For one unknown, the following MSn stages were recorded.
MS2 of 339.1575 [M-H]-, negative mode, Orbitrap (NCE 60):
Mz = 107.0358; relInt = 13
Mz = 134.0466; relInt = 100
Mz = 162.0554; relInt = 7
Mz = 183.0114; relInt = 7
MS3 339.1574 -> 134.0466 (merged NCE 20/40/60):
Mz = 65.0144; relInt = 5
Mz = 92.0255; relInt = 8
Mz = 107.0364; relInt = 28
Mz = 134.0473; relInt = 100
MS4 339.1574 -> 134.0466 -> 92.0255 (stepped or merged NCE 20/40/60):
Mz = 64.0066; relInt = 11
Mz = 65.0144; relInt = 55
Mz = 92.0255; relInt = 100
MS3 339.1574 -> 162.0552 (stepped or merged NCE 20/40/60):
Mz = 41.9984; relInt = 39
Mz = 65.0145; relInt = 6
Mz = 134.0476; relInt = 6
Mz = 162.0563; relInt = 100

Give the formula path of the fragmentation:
C17H19N6O2- -(C12H15NO2)-> C5H4N5- -(CH2N2)-> C4H2N3-
C17H19N6O2- -(C8H11N5)-> C9H8NO2-
- Top-ranked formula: C17H20N6O2
- Elucidated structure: COc1c(C)ccc(NC(=O)C(C)n2cnc3c(N)ncnc32)c1C
